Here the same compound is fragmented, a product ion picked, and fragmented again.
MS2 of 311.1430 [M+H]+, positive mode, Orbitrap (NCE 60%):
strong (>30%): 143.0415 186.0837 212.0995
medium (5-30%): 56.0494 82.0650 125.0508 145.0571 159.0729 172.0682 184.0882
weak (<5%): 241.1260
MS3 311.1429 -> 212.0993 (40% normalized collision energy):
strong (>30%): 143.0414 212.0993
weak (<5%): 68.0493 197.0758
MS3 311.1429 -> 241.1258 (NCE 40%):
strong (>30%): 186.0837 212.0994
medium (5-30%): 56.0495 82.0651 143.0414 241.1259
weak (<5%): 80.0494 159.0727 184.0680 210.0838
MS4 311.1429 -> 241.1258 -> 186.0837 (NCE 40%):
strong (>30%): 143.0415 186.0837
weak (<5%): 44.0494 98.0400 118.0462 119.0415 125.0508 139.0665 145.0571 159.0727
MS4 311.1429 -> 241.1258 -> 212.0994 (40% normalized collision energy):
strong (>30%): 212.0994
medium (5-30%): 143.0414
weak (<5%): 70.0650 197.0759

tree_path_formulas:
C13H17F2N6O+ -(C3H5N3O)-> C10H12F2N3+
C13H17F2N6O+ -(C2H2N2O)-> C11H15F2N4+ -(C3H5N)-> C8H10F2N3+
C13H17F2N6O+ -(C2H2N2O)-> C11H15F2N4+ -(CH3N)-> C10H12F2N3+
FORMULA	C13H16F2N6O
SMILES	Cc1nc(C(F)F)cc(N2CCN(Cc3ncon3)CC2)n1
NAME	4-(difluoromethyl)-2-methyl-6-{4-[(1,2,4-oxadiazol-3-yl)methyl]piperazin-1-yl}pyrimidine
